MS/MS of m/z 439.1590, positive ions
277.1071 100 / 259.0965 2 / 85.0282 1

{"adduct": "[M+H]+", "candidate_formulas": "C13H29F2N4O6PS (+0.9 ppm), C18H32ClN2O4PS (+1.9 ppm), C21H26O10 (-2.0 ppm), C24H27N2O2PS (-3.1 ppm), C23H28F2O2S2 (+4.2 ppm); 126 CHNOPSFCl formulas within 5 ppm", "formula": "C21H26O10", "fragments": "277.1071 C15H17O5+", "np_class": "Polyketides; Chromanes; Chromones", "name": "sec-o-Glucosylhamaudol", "smiles": "OC1C(CO)OC(OC2Cc3c(cc4oc(C)cc(=O)c4c3O)OC2(C)C)C(O)C1O", "reported_from": "Saposhnikovia divaricata, Angelica japonica, Angelica genuflexa", "instrument": "Orbitrap ID-X", "collision_energy": "NCE 20"}
